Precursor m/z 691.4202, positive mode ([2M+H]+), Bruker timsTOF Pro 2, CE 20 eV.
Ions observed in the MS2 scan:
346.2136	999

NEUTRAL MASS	345.2052
FORMULA	C19H27N3O3
